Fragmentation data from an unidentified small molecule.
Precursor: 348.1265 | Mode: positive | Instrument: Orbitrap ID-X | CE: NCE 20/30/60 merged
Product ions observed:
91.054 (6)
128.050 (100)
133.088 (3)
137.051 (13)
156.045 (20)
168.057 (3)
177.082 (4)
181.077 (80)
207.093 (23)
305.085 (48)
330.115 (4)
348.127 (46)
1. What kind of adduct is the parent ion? [M+H]+
2. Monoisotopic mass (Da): 347.1205
3. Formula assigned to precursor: C19H18N5S+
4. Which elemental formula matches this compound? C19H17N5S
5. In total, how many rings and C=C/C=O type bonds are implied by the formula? 14
6. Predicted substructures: aniline nitrogen; benzene ring; pyrimidine
7. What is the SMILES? Cc1nc2nc(-c3ccccc3)nn2c(Sc2ccccc2N)c1C
8. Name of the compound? 2-({5,6-DIMETHYL-2-PHENYL-[1,2,4]TRIAZOLO[1,5-A]PYRIMIDIN-7-YL}SULFANYL)ANILINE
